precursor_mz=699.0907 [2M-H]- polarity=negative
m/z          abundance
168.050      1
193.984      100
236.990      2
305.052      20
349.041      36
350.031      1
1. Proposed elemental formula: C16H15ClN2O3S
2. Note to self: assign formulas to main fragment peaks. 193.984 C9H5ClNS-
3. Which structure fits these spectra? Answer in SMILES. CC1(C(=O)O)CCN(C(=O)c2csc(-c3cccc(Cl)c3)n2)C1
4. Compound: 1-[2-(3-chlorophenyl)-1,3-thiazole-4-carbonyl]-3-methylpyrrolidine-3-carboxylic acid
5. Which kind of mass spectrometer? Bruker timsTOF Pro 2
6. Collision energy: 60 eV
7. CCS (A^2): 237.4
